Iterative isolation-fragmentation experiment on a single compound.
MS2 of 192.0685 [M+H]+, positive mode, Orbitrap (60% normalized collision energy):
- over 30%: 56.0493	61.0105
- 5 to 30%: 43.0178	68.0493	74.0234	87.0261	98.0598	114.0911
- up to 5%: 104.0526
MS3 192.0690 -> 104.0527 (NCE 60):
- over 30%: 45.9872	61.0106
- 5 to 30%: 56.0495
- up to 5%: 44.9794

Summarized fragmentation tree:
C7H14NO3S+ -(C3H4O3)-> C4H10NS+
Q: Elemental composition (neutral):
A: C7H13NO3S
Q: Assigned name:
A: N-Acetyl-L-methionine
Q: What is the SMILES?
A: C(CSC)C(NC(C)=O)C(=O)O
